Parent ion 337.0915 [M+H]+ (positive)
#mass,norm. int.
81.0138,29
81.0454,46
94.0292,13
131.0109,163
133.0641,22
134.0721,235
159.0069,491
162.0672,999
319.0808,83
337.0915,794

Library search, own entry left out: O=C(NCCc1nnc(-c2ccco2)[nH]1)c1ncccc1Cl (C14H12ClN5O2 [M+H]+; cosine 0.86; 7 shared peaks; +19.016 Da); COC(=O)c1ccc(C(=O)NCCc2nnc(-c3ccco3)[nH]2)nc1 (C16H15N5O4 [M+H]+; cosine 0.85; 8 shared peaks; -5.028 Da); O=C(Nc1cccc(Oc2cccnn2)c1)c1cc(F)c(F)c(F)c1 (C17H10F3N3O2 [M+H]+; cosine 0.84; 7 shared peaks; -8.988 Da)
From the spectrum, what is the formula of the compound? C15H11F3N4O2
Give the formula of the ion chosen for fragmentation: C15H12F3N4O2+
What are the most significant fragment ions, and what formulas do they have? 319.0808 C15H10F3N4O+; 159.0069 C7H2F3O+; 131.0109 C6H2F3+
What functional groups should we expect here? amide; benzene ring; furan; aryl fluoride
Suggested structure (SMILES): O=C(NCCc1nnc(-c2ccco2)[nH]1)c1c(F)ccc(F)c1F
MS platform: Bruker timsTOF Pro 2
CE: 20/40/60 eV combined
CCS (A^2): 170.9
